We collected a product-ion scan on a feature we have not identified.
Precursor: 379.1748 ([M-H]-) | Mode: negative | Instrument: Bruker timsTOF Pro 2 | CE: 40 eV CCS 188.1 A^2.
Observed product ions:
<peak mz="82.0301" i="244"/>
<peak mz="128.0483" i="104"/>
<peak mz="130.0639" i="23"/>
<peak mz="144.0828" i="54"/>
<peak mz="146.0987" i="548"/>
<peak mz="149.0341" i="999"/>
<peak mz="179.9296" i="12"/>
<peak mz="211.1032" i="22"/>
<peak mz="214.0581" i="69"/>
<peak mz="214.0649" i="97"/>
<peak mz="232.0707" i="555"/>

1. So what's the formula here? C19H23F3N4O
2. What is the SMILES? CC1CCc2ccccc2N1CCC(=O)NCc1cn(C)nc1C(F)(F)F
